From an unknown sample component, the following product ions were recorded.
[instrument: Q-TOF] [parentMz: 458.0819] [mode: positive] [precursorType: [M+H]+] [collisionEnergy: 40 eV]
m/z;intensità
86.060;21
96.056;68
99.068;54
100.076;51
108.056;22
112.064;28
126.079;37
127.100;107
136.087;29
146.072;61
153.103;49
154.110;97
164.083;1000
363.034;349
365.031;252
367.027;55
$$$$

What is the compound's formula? C18H21Cl2N5O3S. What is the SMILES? O=C(CCCNc1ncccn1)N1CCN(S(=O)(=O)c2c(Cl)cccc2Cl)CC1.
